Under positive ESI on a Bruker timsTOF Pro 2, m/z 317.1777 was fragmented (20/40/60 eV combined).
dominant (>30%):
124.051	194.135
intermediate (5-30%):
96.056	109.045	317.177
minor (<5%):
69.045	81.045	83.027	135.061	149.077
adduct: [M+H]+
formula: C17H21FN4O
precursor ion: C17H22FN4O+
diagnostic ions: 109.045 = fluorobenzyl
smiles: Cn1nccc1NC(=O)N1CCC(Cc2cccc(F)c2)CC1
